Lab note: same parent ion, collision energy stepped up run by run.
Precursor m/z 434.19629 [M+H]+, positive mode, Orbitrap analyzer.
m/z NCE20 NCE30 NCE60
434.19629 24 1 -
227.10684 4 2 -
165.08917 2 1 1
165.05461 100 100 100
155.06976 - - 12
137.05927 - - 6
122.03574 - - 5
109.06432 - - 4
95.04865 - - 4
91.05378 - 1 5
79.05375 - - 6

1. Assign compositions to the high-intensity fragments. 165.05461 C9H9O3+
2. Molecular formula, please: C26H27NO5
3. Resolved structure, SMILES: COc1ccc(C(=O)N2CCc3cc(OC)c(OC)cc3C2c2ccccc2)cc1OC
